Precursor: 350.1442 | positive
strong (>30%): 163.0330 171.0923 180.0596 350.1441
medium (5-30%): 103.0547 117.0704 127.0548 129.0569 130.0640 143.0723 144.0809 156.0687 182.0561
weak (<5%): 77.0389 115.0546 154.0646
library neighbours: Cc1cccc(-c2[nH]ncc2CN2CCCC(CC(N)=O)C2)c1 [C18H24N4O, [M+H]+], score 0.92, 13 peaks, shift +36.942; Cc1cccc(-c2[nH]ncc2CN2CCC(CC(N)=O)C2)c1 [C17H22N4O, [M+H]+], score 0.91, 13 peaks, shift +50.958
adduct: [M+H]+
candidate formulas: C19H19N5S (+2.3 ppm), C8H19ClF3N9O (+4.6 ppm), C16H23N5S2 (-7.3 ppm); 63 CHNOPSFCl formulas within 10 ppm
formula: C19H19N5S
fragments: 180.0596 C8H10N3S+; 171.0923 C11H11N2+; 163.0330 C8H7N2S+
groups: benzene ring; thiophene; pyrazole; pyrimidine
smiles: Cc1sc2ncnc(NC(C)c3cccc(-n4cccn4)c3)c2c1C
instrument: Bruker timsTOF Pro 2
collision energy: 20/40/60 eV combined
ccs: 185.4
